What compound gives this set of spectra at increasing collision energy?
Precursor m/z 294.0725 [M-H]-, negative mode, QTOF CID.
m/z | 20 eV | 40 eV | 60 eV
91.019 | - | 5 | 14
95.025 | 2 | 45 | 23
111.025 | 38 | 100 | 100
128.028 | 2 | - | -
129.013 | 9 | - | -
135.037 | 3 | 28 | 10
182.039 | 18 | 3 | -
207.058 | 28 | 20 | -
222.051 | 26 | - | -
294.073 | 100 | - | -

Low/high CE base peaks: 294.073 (C13H13FN3O2S-) / 111.025 (C6H4FO-).
- Which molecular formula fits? C13H14FN3O2S
- Deduced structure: CCc1nnc(NC(=O)C(C)Oc2ccc(F)cc2)s1
